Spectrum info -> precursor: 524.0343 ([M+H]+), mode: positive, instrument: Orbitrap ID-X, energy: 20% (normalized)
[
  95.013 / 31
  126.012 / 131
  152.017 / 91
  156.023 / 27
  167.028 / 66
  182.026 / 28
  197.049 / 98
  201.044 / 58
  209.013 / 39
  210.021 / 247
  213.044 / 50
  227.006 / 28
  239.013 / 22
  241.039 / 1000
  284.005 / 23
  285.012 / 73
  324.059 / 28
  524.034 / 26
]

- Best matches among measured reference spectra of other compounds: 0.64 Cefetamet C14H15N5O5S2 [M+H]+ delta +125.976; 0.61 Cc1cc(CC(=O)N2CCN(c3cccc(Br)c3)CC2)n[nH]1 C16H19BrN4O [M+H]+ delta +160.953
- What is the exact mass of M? 523.0290
- Molecular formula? C19H17N5O7S3
- Neutral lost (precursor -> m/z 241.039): C11H9NO4S2
- What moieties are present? carboxylic acid; amide; lactam; thioether; furan; thiazole
- SMILES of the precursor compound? CON=C(C(=O)NC1C(=O)N2C(C(=O)O)=C(CSC(=O)c3ccco3)CSC12)c1csc(N)n1
- Compound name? Ceftiofur
